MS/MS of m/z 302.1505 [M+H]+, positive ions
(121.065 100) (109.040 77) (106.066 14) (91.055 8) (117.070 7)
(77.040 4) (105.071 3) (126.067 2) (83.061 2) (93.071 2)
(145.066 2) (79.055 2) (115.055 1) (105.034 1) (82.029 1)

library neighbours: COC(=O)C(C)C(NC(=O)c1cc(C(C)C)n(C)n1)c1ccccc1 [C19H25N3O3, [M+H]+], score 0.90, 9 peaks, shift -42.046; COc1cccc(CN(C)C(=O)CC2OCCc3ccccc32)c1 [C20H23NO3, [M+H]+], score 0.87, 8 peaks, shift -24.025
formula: C16H19N3O3
smiles: COC(=O)C(C)C(NC(=O)c1cn[nH]c1C)c1ccccc1
instrument: Bruker timsTOF Pro 2
collision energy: 40 eV
ccs: 180.6
